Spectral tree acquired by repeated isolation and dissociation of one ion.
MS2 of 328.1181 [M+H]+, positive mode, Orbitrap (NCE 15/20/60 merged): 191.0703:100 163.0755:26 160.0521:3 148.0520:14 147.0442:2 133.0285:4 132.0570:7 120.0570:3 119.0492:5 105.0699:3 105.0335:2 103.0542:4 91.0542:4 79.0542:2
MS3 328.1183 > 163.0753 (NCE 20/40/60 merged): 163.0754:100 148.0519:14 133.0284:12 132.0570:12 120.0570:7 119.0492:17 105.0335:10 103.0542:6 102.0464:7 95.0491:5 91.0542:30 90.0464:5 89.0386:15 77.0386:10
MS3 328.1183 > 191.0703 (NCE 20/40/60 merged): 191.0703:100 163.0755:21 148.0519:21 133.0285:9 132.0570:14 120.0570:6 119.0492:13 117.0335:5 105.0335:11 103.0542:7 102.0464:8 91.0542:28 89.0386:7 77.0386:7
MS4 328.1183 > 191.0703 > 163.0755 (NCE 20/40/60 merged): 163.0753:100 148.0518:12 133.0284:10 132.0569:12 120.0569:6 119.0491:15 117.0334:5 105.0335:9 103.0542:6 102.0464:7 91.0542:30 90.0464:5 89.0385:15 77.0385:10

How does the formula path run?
C18H18NO5+ -(C8H7NO3)-> C10H11O2+
C18H18NO5+ -(C7H7NO2)-> C11H11O3+ -(CO)-> C10H11O2+
1. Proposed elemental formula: C18H17NO5
2. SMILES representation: COc1ccc(C=CC(=O)Nc2ccccc2C(=O)O)cc1OC
3. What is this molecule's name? tranilast
